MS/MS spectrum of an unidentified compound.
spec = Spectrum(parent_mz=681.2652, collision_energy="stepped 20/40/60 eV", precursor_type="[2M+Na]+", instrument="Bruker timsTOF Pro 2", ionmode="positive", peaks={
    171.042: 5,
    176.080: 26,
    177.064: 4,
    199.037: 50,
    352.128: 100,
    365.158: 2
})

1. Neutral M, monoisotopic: 329.1376
2. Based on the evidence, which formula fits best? C17H19N3O4
3. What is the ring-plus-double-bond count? 10
4. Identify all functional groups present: carboxylic acid, amide, benzene ring, pyrazole
5. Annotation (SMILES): CCCc1cc(C(=O)NC(C(=O)O)c2ccc3c(c2)CCO3)[nH]n1
